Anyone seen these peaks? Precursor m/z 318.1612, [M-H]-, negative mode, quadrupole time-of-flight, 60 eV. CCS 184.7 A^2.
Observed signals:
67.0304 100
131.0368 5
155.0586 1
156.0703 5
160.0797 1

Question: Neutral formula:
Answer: C20H21N3O
Question: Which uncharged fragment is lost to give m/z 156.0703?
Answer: C10H12NO
Question: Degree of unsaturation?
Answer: 12
Question: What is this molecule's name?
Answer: 3-[(1H-imidazol-1-yl)methyl]-N-(2-propylphenyl)benzamide
Question: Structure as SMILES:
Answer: c1ccc(NC(=O)c2cccc(Cn3ccnc3)c2)c(CCC)c1
